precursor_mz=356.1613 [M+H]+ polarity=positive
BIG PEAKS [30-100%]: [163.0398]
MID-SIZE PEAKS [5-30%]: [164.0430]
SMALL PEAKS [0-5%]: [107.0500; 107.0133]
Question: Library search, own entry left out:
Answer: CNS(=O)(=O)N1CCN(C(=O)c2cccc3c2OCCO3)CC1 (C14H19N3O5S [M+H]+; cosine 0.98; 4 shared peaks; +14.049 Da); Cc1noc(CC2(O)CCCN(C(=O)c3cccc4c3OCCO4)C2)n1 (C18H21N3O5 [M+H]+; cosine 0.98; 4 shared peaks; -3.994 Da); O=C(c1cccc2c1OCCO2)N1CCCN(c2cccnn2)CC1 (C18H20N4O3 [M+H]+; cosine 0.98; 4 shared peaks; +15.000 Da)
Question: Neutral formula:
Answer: C19H21N3O4
Question: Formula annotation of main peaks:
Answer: 163.0398 C9H7O3+; 107.0133 C6H3O2+
Question: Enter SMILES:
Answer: COc1ccnc(N2CCN(C(=O)c3cccc4c3OCCO4)CC2)c1
Question: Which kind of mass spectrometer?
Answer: Bruker timsTOF Pro 2
Question: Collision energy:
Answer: 40 eV
Question: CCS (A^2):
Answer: 181.9
